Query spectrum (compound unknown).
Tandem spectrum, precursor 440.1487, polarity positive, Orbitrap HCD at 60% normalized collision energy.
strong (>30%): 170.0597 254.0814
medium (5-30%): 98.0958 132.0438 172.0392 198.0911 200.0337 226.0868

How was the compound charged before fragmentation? [M+H]+. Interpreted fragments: 254.0814 C15H12NO3+, 226.0868 C14H12NO2+, 200.0337 C11H6NO3+, 172.0392 C10H6NO2+, 170.0597 C11H8NO+. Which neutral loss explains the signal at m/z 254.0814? C12H10O2. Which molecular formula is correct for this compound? C27H21NO5. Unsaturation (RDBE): 18. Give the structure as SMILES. O=C(OCC(=O)c1cccc2ccccc12)c1cccc(N2C(=O)C3CC=CCC3C2=O)c1.
